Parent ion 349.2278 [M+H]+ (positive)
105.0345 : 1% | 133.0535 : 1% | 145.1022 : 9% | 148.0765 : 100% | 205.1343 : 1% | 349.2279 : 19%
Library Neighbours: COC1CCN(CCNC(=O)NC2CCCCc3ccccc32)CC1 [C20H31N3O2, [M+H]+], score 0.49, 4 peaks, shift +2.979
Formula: C23H28N2O
Rdbe: 11
Groups: amide, primary amine, benzene ring
Smiles: c1cccc(C2CC(N(C(=O)c3ccc(C(C)N)cc3)C3CC3)C2)c1C
Instrument: Bruker timsTOF Pro 2
Collision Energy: 20 eV
Ccs: 195.0
